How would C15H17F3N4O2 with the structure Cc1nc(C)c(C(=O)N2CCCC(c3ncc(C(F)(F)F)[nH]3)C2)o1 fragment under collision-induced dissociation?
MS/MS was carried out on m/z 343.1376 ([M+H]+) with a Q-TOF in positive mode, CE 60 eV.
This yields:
68.051 = 46, 96.045 = 88, 129.027 = 15, 143.042 = 11, 149.033 = 100, 155.042 = 24, 163.049 = 17, 163.067 = 19, 168.050 = 74, 175.048 = 16, 181.058 = 22, 183.073 = 41, 187.048 = 27, 189.064 = 22, 201.064 = 11, 203.080 = 22
CCS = 174.3
